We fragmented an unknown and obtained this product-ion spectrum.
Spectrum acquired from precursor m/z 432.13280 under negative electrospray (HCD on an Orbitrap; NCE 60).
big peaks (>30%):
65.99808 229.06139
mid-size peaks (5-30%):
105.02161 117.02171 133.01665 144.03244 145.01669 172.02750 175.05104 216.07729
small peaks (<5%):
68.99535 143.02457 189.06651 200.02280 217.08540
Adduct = [M+Cl]-
Neutral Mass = 397.1638
Precursor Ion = C21H23ClN3O5-
Formula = C21H23N3O5
Rdbe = 12
Name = Navarixin
Smiles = C(C)C(Nc1c(Nc2cccc(C(=O)N(C)C)c2O)c(=O)c1=O)c1ccc(C)o1
